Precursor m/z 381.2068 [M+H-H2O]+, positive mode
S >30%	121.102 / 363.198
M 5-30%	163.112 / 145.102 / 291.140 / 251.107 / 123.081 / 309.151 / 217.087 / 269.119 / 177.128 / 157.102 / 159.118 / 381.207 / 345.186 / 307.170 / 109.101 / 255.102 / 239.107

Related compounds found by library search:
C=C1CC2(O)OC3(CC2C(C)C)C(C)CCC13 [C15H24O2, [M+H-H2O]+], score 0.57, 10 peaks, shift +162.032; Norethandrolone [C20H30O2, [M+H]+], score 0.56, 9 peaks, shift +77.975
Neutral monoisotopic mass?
398.2093
Formulas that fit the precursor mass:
C20H26F4N4 (+1.8 ppm), C24H30O5 (+1.9 ppm), C17H28ClFN8 (-2.2 ppm), C22H35FOS2 (-3.1 ppm); 35 CHNOPSFCl formulas within 5 ppm
Provide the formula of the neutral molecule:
C24H30O5
Determine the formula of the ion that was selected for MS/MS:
C24H29O4+
Which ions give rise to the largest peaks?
363.198 C24H27O3+; 291.140 C20H19O2+; 163.112 C11H15O+; 145.102 C11H13+; 121.102 C9H13+
What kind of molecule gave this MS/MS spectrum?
Fatty alcohols
What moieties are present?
carboxylic acid; alcohol; benzene ring; alkyne
Can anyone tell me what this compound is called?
beraprost
Enter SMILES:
CC#CCC(C)C(O)C=CC1C(O)CC2Oc3c(CCCC(=O)O)cccc3C21
Instrument:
Orbitrap ID-X
CE:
NCE 20
